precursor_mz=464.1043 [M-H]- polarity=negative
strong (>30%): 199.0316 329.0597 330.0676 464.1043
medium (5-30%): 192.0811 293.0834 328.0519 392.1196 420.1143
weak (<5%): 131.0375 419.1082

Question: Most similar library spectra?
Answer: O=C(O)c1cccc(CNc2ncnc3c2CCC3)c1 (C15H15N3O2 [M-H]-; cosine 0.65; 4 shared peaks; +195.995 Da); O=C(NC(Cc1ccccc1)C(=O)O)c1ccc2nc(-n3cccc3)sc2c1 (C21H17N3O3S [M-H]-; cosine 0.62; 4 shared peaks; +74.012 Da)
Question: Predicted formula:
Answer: C29H20ClNO3
Question: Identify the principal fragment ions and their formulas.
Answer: 420.1143 C28H19ClNO-, 392.1196 C27H19ClN-, 330.0676 C21H13ClNO-, 328.0519 C21H11ClNO-, 192.0811 C14H10N-
Question: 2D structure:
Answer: O=C(O)c1cccc(CN2C(=O)C(=C(c3ccccc3)c3ccc(Cl)cc3)c3ccccc32)c1
Question: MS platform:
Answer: Orbitrap ID-X, MSn scans merged into one pseudo-MS2
Question: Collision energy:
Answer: merged NCE 20/30/40/60
